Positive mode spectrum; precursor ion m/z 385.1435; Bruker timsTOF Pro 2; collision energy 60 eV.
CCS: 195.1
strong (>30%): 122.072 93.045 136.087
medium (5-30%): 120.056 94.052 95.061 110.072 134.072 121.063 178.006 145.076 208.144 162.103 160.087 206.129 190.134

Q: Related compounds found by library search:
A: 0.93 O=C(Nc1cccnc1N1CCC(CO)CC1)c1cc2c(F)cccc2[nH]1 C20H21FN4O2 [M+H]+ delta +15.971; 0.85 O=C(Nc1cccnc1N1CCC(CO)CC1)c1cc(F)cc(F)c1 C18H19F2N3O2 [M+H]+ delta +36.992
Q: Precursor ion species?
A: [M+H]+
Q: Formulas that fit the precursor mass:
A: C20H21ClN4O2 (+2.4 ppm), C12H26Cl2N8S (-4.2 ppm), C11H25N6O5PS (+4.6 ppm), C17H31Cl2O3P (-6.7 ppm); 127 CHNOPSFCl formulas within 10 ppm
Q: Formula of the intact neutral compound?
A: C20H21ClN4O2
Q: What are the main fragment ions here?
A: 178.006 C9H5ClNO+; 145.076 C9H9N2+; 136.087 C7H10N3+; 134.072 C7H8N3+; 122.072 C6H8N3+; 120.056 C6H6N3+; 95.061 C5H7N2+; 93.045 C5H5N2+
Q: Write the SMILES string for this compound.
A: O=C(Nc1cccnc1N1CCC(CO)CC1)c1cc2ccc(Cl)cc2[nH]1
